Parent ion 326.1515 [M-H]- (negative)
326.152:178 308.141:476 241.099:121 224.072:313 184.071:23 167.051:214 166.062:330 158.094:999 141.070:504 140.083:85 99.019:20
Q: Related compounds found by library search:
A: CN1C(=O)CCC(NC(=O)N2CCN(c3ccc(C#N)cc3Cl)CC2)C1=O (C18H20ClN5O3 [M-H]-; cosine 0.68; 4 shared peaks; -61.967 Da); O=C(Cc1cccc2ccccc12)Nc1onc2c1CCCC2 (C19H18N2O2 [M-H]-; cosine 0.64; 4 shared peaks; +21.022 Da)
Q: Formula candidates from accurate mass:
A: C10H23ClFN7O2 (+0.6 ppm), C18H21N3O3 (+1.5 ppm), C15H22FN3O4 (-2.0 ppm), C10H26ClN7OS (-6.2 ppm); 36 CHNOPSFCl formulas within 10 ppm
Q: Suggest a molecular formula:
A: C18H21N3O3
Q: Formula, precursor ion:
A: C18H20N3O3-
Q: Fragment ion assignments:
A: 308.141 C18H18N3O2-, 241.099 C14H13N2O2-, 224.072 C14H10NO2-, 167.051 C12H7O-, 166.062 C7H8N3O2-, 158.094 C6H12N3O2-, 141.070 C11H9-, 140.083 C6H10N3O-
Q: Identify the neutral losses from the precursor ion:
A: H2O (water) to 308.141
Q: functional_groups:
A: amide, benzene ring
Q: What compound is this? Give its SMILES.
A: CCN(CC(N)=O)C(=O)CNC(=O)Cc1cccc2ccccc12
Q: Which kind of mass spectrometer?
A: Bruker timsTOF Pro 2
Q: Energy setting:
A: 20 eV
Q: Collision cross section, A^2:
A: 178.6
